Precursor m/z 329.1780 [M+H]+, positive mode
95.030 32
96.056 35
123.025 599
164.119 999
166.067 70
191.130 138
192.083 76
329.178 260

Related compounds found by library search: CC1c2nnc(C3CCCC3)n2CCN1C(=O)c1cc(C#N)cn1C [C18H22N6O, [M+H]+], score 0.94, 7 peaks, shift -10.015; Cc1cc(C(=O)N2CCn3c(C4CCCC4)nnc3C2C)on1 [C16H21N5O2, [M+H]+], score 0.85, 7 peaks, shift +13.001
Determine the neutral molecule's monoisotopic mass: 328.1699
Elemental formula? C18H21FN4O
Which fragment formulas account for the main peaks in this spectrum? 192.083 C11H11FNO+; 166.067 C9H9FNO+; 123.025 C7H4FO+; 96.056 C4H6N3+; 95.030 C6H4F+
Identify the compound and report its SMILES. CC1c2nnc(C3CCCC3)n2CCN1C(=O)c1ccccc1F
Instrument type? Bruker timsTOF Pro 2
Which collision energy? 40 eV
CCS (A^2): 179.2
